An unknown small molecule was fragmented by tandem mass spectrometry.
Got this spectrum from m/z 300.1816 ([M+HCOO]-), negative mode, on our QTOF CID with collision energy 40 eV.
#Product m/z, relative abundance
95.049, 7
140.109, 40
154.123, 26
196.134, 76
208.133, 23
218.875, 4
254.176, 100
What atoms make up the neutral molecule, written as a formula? C14H25NO3. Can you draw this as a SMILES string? O=C(CC1CCCCC1)NCC1(O)CCOCC1. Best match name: 2-cyclohexyl-N-[(4-hydroxyoxan-4-yl)methyl]acetamide.
